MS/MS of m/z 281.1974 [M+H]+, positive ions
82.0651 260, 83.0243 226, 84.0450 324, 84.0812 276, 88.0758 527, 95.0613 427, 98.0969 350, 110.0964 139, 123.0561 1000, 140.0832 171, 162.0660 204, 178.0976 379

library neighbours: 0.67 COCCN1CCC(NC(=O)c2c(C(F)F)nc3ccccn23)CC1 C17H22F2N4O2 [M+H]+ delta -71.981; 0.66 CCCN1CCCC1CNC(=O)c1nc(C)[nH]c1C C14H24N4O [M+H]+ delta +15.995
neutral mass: 280.1899
candidate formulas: C14H24N4O2 (+0.7 ppm), C13H28O6 (+5.5 ppm), C13H29ClN2O2 (-5.8 ppm), C12H23F3N4 (+9.4 ppm); 7 CHNOPSFCl formulas within 10 ppm
formula: C14H24N4O2
smiles: c1(C)cc(OC)nc(NC2CCN(CCOC)CC2)n1
instrument: Bruker timsTOF Pro 2
collision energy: 60 eV
ccs: 162.8
